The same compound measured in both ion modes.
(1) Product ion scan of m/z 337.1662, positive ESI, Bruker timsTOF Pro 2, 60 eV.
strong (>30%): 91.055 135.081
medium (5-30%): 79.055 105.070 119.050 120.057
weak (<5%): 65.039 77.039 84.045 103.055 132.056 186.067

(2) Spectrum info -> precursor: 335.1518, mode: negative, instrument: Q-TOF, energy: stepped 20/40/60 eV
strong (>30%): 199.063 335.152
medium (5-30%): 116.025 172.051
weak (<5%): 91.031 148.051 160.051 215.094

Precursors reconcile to 336.1589 from 337.1662 as [M+H]+; 336.1591 from 335.1518 as [M-H]-.
formula	C19H20N4O2
fragments	from the [M-H]- precursor, 215.094 C11H11N4O-, 199.063 C10H7N4O-, 172.051 C9H6N3O-, 91.031 C5H3N2-
smiles	COc1ccc(CNc2ccc(-c3nc(C)cc(=O)[nH]3)cn2)cc1C
